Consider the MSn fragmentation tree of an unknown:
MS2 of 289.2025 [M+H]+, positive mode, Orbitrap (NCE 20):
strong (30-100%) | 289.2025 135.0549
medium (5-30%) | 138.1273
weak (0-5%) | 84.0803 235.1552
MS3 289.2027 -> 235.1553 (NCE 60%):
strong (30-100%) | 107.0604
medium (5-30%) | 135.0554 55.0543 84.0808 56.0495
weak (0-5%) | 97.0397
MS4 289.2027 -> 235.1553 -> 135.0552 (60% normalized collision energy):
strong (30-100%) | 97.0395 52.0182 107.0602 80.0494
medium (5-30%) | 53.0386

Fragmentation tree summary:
C16H25N4O+ -(C4H6)-> C12H19N4O+ -(C5H12N2)-> C7H7N2O+
formula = C16H24N4O
smiles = O=C(CCc1cnccn1)NC1CCN(CC2CC2)CC1
